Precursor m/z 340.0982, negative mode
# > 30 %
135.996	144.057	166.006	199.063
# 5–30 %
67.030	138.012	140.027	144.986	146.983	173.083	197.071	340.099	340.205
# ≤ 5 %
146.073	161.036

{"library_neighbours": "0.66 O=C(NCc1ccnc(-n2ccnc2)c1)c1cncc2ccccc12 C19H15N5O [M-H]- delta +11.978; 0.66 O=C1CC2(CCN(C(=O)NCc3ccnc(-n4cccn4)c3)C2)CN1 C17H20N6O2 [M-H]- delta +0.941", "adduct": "[M-H]-", "formula": "C17H16ClN5O", "precursor_ion": "C17H15ClN5O-", "rdbe": "12", "groups": "urea; benzene ring; pyridine; imidazole; aryl chloride", "smiles": "O=C(NCc1cccc(Cl)c1)NCc1ccnc(-n2ccnc2)c1", "instrument": "Orbitrap ID-X", "collision_energy": "NCE 30%"}
